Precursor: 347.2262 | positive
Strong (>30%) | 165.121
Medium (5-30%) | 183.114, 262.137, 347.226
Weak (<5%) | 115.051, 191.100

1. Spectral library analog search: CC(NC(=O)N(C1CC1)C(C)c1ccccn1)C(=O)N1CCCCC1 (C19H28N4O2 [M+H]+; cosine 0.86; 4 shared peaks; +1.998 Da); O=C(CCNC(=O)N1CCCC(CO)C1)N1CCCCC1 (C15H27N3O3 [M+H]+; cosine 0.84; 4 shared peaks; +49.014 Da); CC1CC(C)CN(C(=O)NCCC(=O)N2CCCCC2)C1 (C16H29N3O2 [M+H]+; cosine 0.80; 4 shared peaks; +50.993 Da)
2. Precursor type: [M+H]+
3. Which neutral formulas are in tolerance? C9H28F2N10S (+0.6 ppm), C13H29F3N4O3 (-0.7 ppm), C16H28F2N4O2 (+2.6 ppm), C22H26N4 (+9.2 ppm); 22 CHNOPSFCl formulas within 10 ppm
4. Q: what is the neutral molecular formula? C16H28F2N4O2
5. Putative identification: N-cyclopentyl-3-{[4-(2,2-difluoroethyl)-1,4-diazepane-1-carbonyl]amino}propanamide
6. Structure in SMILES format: O=C(CCNC(=O)N1CCCN(CC(F)F)CC1)NC1CCCC1
7. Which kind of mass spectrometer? Bruker timsTOF Pro 2
8. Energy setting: 20 eV
9. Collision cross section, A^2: 179.1
